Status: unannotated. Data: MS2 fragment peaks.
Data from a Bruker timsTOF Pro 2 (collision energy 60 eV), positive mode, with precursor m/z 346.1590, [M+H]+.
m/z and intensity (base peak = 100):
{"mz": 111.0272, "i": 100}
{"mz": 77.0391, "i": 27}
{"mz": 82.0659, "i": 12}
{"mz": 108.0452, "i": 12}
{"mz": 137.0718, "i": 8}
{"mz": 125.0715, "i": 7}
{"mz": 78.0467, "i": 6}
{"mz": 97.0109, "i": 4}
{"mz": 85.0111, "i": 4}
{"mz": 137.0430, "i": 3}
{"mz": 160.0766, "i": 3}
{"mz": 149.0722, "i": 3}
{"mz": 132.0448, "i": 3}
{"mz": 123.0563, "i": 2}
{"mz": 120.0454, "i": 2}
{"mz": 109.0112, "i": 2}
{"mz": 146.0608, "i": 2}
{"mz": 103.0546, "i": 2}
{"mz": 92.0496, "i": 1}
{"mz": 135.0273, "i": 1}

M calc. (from [M+H]+): 346.1590 - 1.0073 = 345.1517 Da
formula_candidates=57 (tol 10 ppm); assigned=C18H23N3O2S; error=+1.8 ppm; rdbe=9
Proposed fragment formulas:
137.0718 C7H9N2O+, loss of C11H15NOS
125.0715 C6H9N2O+, loss of C12H15NOS
111.0272 C6H7S+, loss of C12H17N3O2
108.0452 C6H6NO+, loss of C12H18N2OS
82.0659 C5H8N+, loss of C13H16N2O2S
78.0467 C6H6+, loss of C12H18N3O2S
77.0391 C6H5+, loss of C12H19N3O2S
Observed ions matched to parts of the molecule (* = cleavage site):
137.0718 *C(=O)NCc1cc(*)ccn1
125.0715 *NCc1cc(O*)ccn1
111.0272 *CCc1cccs1
108.0452 *Cc1cc(O*)ccn1
Result: N-{[4-({1-[2-(thiophen-2-yl)ethyl]pyrrolidin-3-yl}oxy)pyridin-2-yl]methyl}acetamide | C18H23N3O2S | c1ccc(CCN2CCC(Oc3ccnc(CNC(C)=O)c3)C2)s1
Exact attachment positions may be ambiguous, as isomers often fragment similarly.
